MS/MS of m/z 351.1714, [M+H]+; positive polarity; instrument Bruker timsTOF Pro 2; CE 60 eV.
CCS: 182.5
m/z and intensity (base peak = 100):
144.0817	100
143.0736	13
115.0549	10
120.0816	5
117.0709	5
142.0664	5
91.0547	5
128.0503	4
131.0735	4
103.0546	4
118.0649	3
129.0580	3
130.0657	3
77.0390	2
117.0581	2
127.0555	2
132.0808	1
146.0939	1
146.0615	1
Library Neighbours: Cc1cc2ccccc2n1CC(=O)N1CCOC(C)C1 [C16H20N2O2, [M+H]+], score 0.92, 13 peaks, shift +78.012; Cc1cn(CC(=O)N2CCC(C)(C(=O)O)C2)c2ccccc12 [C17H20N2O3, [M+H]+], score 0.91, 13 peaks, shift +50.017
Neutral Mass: 350.1630
Candidate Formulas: C12H24FN6O3P (+2.8 ppm), C21H22N2O3 (+3.1 ppm), C13H23F5N2O3 (+3.5 ppm); 55 CHNOPSFCl formulas within 10 ppm
Formula: C21H22N2O3
Fragments: 144.0817 C10H10N+, 143.0736 C10H9N+, 120.0816 C8H10N+, 117.0709 C9H9+, 115.0549 C9H7+
Smiles: CC(=O)OCCc1cccc(NC(=O)Cc2c[nH]c3cccc(C)c23)c1
Name: 2-{3-[2-(4-methyl-1H-indol-3-yl)acetamido]phenyl}ethyl acetate
